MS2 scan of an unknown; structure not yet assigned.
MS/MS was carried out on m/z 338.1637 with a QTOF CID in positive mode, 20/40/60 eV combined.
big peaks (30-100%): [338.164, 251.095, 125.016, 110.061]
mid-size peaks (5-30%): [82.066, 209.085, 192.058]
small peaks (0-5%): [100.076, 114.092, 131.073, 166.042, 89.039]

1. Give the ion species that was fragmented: [M+H]+
2. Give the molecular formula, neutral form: C17H24ClN3O2
3. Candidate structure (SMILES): O=C1CC(NCc2ccccc2Cl)CN1CCN1CCOCC1
